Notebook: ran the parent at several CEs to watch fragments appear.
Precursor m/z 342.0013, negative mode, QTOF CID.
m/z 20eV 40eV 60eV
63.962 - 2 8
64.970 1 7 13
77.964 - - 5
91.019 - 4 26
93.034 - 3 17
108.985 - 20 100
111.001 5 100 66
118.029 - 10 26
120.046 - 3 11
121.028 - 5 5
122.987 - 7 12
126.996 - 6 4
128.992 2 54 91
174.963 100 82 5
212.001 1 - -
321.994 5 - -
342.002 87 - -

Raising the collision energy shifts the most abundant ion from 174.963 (C6H4ClO2S-) to 108.985 (C6H2Cl-).
- Ion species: [M-H]-
- Determine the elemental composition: C14H11ClFNO4S
- Deduced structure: O=S(=O)(NCc1ccc2c(c1)OCO2)c1ccc(Cl)cc1F
